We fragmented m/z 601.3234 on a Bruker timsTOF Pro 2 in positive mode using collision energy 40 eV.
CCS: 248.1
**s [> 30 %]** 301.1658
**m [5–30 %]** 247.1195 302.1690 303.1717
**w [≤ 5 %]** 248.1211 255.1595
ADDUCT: [2M+H]+
FORMULA: C16H20N4O2
FRAGMENTS: 301.1658 C16H21N4O2+, 247.1195 C12H15N4O2+
NAME: 2-(cyclopropylmethoxy)-N-[3-(4-methyl-4H-1,2,4-triazol-3-yl)phenyl]propanamide
SMILES: CC(OCC1CC1)C(=O)Nc1cccc(-c2nncn2C)c1
